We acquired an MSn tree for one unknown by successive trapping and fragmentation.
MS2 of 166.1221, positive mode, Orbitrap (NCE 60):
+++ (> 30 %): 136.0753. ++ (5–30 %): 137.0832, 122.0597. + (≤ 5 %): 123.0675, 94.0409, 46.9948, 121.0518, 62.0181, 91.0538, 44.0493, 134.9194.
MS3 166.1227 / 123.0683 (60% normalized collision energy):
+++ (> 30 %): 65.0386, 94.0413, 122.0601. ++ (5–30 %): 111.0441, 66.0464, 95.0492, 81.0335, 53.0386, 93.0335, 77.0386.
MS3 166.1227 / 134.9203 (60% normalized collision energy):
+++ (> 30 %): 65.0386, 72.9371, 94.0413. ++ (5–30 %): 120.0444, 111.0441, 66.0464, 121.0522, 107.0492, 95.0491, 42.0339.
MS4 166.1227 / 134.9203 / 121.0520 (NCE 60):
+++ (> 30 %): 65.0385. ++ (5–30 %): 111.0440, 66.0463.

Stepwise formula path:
C10H16NO+, minus C3H7 gives C7H9NO+
- Adduct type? [M]+
- So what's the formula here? C10H16NO+
- SMILES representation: c1cc(O)cc([N+](C)(C)CC)c1
- Give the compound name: edrophonium
